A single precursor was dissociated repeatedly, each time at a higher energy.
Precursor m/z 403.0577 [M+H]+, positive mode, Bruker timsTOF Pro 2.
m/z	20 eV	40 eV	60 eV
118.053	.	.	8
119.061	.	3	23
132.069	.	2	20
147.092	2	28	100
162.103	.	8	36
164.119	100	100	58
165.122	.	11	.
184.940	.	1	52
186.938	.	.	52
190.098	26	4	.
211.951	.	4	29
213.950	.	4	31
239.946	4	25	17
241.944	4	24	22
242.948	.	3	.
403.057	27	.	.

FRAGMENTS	239.946 C9H4BrFNO+; 211.951 C8H4BrFN+; 190.098 C10H12N3O+
FORMULA	C18H16BrFN4O
SMILES	O=C(c1cc2c(F)cc(Br)cc2[nH]1)N1CCC(c2cnccn2)CC1
NAME	6-bromo-4-fluoro-2-[4-(pyrazin-2-yl)piperidine-1-carbonyl]-1H-indole
